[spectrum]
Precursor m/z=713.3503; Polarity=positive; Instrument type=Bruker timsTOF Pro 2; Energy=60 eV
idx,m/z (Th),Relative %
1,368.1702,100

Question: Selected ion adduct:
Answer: [2M+Na]+
Question: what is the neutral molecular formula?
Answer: C17H23N5O3
Question: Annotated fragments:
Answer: 368.1702 C17H23N5NaO3+
Question: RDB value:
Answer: 9
